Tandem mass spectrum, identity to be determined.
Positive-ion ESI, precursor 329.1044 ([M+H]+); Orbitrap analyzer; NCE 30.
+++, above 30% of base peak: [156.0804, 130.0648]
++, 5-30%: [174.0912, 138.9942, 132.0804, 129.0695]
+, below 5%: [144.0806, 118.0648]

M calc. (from [M+H]+): 329.1044 - 1.0073 = 328.0971 Da
Exam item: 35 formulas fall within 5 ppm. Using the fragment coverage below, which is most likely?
C17H17N2O3P -1.7 ppm, 100%
C18H17ClN2O2 -2.2 ppm, 100%
C11H14ClFN8O +2.5 ppm, 100%
C11H17ClN8S -4.3 ppm, 100%
Equally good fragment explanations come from C18H17ClN2O2 and C17H17N2O3P. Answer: C18H17ClN2O2, with -2.2 ppm error and RDBE 11.
What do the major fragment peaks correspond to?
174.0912 C11H12NO+, loss of C7H6ClNO
156.0804 C11H10N+, loss of C7H8ClNO2
138.9942 C7H4ClO+, loss of C11H14N2O
132.0804 C9H10N+, loss of C9H8ClNO2
130.0648 C9H8N+, loss of C9H10ClNO2; indolylmethyl (quinolinium)
129.0695 C10H9+, loss of C8H9ClN2O2
Fragment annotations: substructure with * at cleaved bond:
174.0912 *C(CO)Cc1c[nH]c2ccccc12
156.0804 *CC(*)Cc1c[nH]c2ccccc12
138.9942 *C(=O)c1ccc(Cl)cc1
132.0804 *Cc1c[nH]c2ccccc12
ID: c12ccccc1[nH]cc2CC(CO)NC(=O)c1ccc(Cl)cc1  FORMULA: C18H17ClN2O2
